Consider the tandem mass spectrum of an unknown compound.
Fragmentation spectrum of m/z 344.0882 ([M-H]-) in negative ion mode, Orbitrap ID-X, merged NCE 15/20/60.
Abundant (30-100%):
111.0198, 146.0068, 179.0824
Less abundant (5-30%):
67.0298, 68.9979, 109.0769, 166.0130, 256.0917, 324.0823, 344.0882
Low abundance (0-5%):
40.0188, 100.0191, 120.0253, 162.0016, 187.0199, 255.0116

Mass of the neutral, [M-H]- basis: 344.0882 + 1.0073 = 345.0955 Da
37 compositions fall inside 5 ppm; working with C17H16FN3O2S (+2.2 ppm; RDBE 11).
Product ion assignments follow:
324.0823 C17H14N3O2S-, loss of hydrogen fluoride (FH)
256.0917 C14H14N3S-, loss of C3HFO2
179.0824 C9H11N2O2-, loss of C8H4FNS
166.0130 C8H5FNS-, loss of C9H10N2O2
146.0068 C8H4NS-, loss of C9H11FN2O2
120.0253 C7H3FN-, loss of C10H12N2O2S
111.0198 C4H3N2O2-, loss of C13H12FNS
109.0769 C6H9N2-, loss of C11H6FNO2S
67.0298 C3H3N2-, loss of C14H12FNO2S
Substructures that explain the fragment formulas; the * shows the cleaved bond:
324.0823 *c1ccc(C#N)cc1CSc1nc(O)cc(=O)n1C1CCCC1
179.0824 *c1nc(O)cc(=O)n1C1CCCC1
166.0130 *SCc1cc(C#N)ccc1F
146.0068 *SCc1cc(C#N)ccc1*
With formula C17H16FN3O2S, the structure that explains the spectrum is N#Cc1ccc(F)c(CSc2nc(O)cc(=O)n2C2CCCC2)c1.
